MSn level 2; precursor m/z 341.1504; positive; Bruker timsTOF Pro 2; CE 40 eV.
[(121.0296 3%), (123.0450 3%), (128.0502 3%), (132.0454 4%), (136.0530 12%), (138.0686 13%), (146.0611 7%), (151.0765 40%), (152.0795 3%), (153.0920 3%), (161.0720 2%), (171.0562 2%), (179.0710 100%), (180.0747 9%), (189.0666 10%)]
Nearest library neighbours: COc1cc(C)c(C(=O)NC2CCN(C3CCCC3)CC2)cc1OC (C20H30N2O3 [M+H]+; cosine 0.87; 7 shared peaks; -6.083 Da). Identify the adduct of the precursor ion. [M+H]+. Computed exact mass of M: 340.1423. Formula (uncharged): C19H20N2O4. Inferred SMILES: COc1cc(C)c(C(=O)Nc2ccc3c(c2)C(=O)NCC3)cc1OC.
